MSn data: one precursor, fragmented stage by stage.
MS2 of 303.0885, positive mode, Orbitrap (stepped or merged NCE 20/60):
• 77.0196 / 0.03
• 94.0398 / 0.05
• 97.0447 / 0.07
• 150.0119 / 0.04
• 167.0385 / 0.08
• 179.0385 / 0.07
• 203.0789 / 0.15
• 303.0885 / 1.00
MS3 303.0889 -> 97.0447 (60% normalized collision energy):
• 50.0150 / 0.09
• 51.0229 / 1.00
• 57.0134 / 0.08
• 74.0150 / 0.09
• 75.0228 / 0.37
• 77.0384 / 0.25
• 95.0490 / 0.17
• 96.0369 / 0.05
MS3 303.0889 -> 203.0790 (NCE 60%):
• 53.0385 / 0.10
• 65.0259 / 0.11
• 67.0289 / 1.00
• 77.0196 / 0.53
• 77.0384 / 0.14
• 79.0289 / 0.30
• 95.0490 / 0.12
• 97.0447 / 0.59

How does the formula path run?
C12H14F3N4S+ -(C6H8F2N4S)-> C6H6F+
ADDUCT	[M+H]+
FORMULA	C12H13F3N4S
SMILES	CSc1ncc(C#N)c(N2CCC(C(F)(F)F)CC2)n1
